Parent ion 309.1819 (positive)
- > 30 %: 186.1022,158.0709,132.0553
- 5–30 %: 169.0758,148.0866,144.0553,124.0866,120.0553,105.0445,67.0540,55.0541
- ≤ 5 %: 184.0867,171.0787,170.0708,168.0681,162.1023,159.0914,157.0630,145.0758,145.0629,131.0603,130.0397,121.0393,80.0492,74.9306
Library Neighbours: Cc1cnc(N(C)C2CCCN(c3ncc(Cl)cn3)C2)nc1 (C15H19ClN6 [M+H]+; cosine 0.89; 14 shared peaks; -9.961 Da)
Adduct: [M+H]+
Candidate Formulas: C17H20N6 (-1.0 ppm), C9H24N8O2S (+1.1 ppm), C19H23F3 (-1.8 ppm), C16H24N2O4 (+3.3 ppm), C14H26F2N2OS (+4.0 ppm); 12 CHNOPSFCl formulas within 5 ppm
Formula: C17H20N6
Fragments: 186.1022 C11H12N3+, 169.0758 C11H9N2+, 158.0709 C9H8N3+, 148.0866 C8H10N3+, 144.0553 C8H6N3+, 132.0553 C7H6N3+, 67.0540 C5H7+, 55.0541 C4H7+
Name: 2-{3-[methyl(5-methylpyrimidin-2-yl)amino]piperidin-1-yl}pyridine-3-carbonitrile
Smiles: Cc1cnc(N(C)C2CCCN(c3ncccc3C#N)C2)nc1
Instrument: Orbitrap ID-X
Collision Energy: 60% (normalized)
